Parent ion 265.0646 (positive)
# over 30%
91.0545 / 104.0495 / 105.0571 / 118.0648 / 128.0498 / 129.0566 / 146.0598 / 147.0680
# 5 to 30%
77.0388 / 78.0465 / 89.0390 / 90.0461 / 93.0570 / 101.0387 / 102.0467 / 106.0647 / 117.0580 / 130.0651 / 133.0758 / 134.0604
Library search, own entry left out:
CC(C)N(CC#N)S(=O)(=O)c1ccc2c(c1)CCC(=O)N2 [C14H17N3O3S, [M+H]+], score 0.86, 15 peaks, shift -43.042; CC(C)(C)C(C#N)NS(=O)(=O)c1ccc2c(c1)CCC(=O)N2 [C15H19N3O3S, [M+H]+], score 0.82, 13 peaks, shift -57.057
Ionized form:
[M+H]+
Neutral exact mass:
264.0569
Formula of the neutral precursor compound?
C12H12N2O3S
Rings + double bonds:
8
What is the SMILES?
N(CC#C)S(=O)(=O)c1ccc2c(c1)CCC(=O)N2
Proposed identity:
2-oxo-N-(prop-2-yn-1-yl)-1,2,3,4-tetrahydroquinoline-6-sulfonamide
Instrument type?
Bruker timsTOF Pro 2
Energy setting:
60 eV
Collision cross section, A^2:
165.0
